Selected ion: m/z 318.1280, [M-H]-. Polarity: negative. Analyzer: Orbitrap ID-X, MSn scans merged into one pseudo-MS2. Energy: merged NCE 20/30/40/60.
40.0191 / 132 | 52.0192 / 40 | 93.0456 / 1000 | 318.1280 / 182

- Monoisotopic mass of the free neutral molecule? 319.1354
- Possible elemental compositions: C16H21N3O2S (-0.5 ppm), C15H23ClFNO3 (+0.7 ppm), C16H18F5N (-2.1 ppm); 23 CHNOPSFCl formulas within 5 ppm
- Molecular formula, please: C16H21N3O2S
- Proposed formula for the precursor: C16H20N3O2S-
- Which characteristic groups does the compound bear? sulfonamide; benzene ring; imidazole
- What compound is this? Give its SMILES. CC(C)(C)c1ccc(S(=O)(=O)N2CCc3nc[nH]c3C2)cc1
